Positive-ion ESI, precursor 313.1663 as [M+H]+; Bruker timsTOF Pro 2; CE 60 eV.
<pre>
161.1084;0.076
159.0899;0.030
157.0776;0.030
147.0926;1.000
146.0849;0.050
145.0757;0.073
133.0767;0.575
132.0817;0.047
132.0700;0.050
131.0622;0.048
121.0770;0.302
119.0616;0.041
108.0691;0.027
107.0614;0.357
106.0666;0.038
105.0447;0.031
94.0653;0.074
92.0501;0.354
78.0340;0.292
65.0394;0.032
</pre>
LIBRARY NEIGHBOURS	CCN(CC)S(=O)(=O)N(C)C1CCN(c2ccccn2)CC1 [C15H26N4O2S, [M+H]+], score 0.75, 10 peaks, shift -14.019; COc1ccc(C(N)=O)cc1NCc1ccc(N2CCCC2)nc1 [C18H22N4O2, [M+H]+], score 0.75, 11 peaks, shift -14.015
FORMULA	C17H20N4O2
PRECURSOR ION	C17H21N4O2+
GROUPS	carboxylic acid, pyridine, pyrrolidine
SMILES	Cc1cccc(NCC2CCN(c3cccc(C(=O)O)n3)C2)n1
